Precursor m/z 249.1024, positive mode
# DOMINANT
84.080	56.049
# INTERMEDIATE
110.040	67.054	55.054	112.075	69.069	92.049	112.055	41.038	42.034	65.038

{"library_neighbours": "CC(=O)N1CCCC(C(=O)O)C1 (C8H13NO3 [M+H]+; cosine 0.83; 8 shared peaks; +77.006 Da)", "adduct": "[M+H-H2O]+", "candidate_formulas": "C8H18N4O4S (+3.1 ppm), C13H15FN2O3 (-3.7 ppm), C11H15ClN6 (+3.8 ppm); 11 CHNOPSFCl formulas within 5 ppm", "formula": "C13H15FN2O3", "smiles": "c1(NC(=O)N2CCCC(C(=O)O)C2)ccccc1F", "instrument": "Orbitrap ID-X", "collision_energy": "NCE 60"}
